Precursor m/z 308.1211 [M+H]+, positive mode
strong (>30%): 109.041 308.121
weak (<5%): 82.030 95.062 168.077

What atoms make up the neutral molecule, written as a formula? C15H15F2N3O2
Molecular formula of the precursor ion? C15H16F2N3O2+
Canonical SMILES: Cn1cc(C(=O)N2CC(O)CC2c2cc(F)ccc2F)cn1
Which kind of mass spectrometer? Bruker timsTOF Pro 2
Which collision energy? 20/40/60 eV combined
Collision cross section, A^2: 167.2
